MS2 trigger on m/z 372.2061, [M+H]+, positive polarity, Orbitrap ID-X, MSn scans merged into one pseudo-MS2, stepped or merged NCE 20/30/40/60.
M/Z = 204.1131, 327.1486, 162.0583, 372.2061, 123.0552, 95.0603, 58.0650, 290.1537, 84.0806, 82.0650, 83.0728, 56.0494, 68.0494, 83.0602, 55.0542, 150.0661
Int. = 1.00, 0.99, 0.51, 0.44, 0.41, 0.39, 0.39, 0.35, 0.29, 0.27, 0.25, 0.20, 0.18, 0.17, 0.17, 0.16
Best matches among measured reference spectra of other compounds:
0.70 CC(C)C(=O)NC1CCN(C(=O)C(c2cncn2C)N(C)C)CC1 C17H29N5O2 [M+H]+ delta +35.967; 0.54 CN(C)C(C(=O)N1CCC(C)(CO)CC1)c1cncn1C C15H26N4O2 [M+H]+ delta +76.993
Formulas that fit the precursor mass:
C14H31F2N5S2 (-0.2 ppm), C16H29N5O3S (-0.8 ppm), C13H27F2N5O5 (+2.2 ppm), C15H33NO7S (+2.8 ppm); 23 CHNOPSFCl formulas within 5 ppm
Elemental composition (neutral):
C16H29N5O3S
Peak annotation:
327.1486 C14H23N4O3S+; 204.1131 C11H14N3O+; 162.0583 C6H12NO2S+; 123.0552 C6H7N2O+; 95.0603 C5H7N2+
What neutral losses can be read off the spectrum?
C2H7N (dimethylamine or ethylamine) to 327.1486
Substructure-indicative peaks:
84.0806 = tetrahydropyridinium (piperidine type)
What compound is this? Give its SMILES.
CCN(C1CCN(C(=O)C(c2cncn2C)N(C)C)CC1)S(C)(=O)=O
